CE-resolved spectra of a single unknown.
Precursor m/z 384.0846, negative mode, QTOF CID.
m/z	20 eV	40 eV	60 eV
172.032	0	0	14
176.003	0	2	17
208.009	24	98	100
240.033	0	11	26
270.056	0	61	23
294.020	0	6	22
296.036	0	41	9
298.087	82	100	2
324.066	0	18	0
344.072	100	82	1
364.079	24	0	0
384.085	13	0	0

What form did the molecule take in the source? [M-H]-
Which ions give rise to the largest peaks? 364.079 C16H13ClF2N5O-, 344.072 C16H12ClFN5O-, 324.066 C16H11ClN5O-, 176.003 C8H3ClN3-
So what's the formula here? C16H15ClF3N5O
Give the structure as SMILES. CCn1nc(C)cc1C(=O)Nc1nc2c(Cl)cccc2n1CC(F)(F)F
